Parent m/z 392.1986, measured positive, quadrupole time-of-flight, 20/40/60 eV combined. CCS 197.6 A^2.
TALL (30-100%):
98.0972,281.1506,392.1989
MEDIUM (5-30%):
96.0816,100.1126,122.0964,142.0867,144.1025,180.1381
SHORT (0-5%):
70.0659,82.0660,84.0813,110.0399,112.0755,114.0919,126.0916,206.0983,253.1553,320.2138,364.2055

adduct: [M+H]+
precursor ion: C20H27FN3O4+
formula: C20H26FN3O4
groups: carboxylic acid; amide; lactam; tertiary amine; benzene ring; piperidine; aryl fluoride
smiles: O=C(O)CN1CCCCC(N2CCC(C(=O)Nc3ccc(F)cc3)CC2)C1=O
name: 2-(3-{4-[(4-fluorophenyl)carbamoyl]piperidin-1-yl}-2-oxoazepan-1-yl)acetic acid
